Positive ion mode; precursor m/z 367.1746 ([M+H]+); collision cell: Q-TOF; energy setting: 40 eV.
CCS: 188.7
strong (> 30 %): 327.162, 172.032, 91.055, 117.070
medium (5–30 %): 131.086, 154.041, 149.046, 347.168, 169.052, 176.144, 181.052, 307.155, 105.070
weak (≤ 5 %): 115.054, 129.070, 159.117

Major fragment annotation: 327.162 C18H20FN4O+, 172.032 C6H4F2N3O+, 91.055 C7H7+. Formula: C18H21F3N4O. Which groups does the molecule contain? urea, benzene ring, piperidine, pyrazole, trifluoromethyl. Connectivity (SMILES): Cn1cc(NC(=O)N2CCC(Cc3ccccc3)CC2)c(C(F)(F)F)n1.
